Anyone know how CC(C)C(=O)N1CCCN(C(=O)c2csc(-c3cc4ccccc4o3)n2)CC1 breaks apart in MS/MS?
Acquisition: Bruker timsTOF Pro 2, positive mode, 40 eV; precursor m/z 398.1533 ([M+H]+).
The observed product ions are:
small:
84.0812 [C5H10N+]; 99.0925 [C5H11N2+]; 200.0167 [C11H6NOS+]; 227.0271 [C12H7N2OS+]; 246.0225; 311.0908
medium:
156.0451; 230.0140; 257.0382 [C13H9N2O2S+]; 271.0532 [C14H11N2O2S+]; 287.0678; 310.1009 [C17H16N3OS+]; 330.1109
large:
228.0119 [C12H6NO2S+]; 285.0698 [C15H13N2O2S+]; 328.1118 [C17H18N3O2S+]
Collision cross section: 192.4
